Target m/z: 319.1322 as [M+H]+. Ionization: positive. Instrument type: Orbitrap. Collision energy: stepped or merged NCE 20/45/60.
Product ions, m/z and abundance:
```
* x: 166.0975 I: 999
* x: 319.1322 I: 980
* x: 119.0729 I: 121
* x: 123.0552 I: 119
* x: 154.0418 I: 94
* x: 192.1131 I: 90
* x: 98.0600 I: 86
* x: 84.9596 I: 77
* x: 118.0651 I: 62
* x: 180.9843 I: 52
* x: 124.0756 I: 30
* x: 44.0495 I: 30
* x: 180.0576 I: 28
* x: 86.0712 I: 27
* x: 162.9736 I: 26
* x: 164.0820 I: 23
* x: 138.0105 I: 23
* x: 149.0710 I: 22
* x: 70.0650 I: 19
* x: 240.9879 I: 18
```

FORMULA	C16H19ClN4O
SMILES	C1CN(c2nc(=O)c(C)c(C)[nH]2)CCN1c1cccc(Cl)c1
